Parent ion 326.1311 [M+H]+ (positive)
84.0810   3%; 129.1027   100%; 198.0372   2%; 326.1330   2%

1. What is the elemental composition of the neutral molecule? C15H17F2N3O3
2. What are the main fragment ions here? 129.1027 C6H13N2O+; 84.0810 C5H10N+
3. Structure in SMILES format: O=C(CNC(=O)c1ccc(F)c(F)c1)NC1CCCCNC1=O
4. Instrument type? Orbitrap ID-X
5. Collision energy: NCE 15
